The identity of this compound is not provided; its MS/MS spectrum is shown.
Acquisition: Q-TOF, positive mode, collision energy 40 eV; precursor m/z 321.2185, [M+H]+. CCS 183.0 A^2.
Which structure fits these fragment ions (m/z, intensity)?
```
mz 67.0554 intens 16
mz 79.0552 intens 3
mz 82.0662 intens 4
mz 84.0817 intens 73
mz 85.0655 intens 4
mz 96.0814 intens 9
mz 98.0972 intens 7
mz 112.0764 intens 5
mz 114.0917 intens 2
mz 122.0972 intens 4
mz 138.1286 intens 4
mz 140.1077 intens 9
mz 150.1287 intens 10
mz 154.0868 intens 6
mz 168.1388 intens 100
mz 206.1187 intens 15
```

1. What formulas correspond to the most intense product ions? 206.1187 C12H16NO2+, 168.1388 C10H18NO+, 150.1287 C10H16N+, 140.1077 C8H14NO+, 98.0972 C6H12N+, 96.0814 C6H10N+, 84.0817 C5H10N+, 67.0554 C5H7+
2. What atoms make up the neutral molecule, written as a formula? C18H28N2O3
3. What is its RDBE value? 6
4. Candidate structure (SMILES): COc1cc(NC2CCN(CC3(O)CCC3)CC2)cc(OC)c1
